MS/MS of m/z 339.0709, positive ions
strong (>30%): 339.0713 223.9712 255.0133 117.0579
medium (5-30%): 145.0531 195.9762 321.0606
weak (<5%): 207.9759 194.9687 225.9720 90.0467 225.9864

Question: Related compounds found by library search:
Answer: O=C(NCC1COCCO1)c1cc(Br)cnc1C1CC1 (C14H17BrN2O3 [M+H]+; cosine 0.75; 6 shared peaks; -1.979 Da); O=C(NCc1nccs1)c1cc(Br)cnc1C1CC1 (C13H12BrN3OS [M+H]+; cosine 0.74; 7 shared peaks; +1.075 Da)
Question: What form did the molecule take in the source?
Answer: [M+H]+
Question: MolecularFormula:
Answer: C15H19BrN2O2
Question: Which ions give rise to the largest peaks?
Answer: 321.0606 C15H18BrN2O+, 255.0133 C10H12BrN2O+, 223.9712 C9H7BrNO+, 207.9759 C9H7BrN+, 195.9762 C8H7BrN+, 194.9687 C8H6BrN+, 145.0531 C9H7NO+, 117.0579 C8H7N+
Question: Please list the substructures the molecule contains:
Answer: amide; alcohol; pyridine; aryl bromide
Question: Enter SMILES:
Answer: CN(CC1(CO)CC1)C(=O)c1cc(Br)cnc1C1CC1
Question: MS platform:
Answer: Bruker timsTOF Pro 2
Question: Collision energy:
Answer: stepped 20/40/60 eV
Question: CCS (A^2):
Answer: 169.4
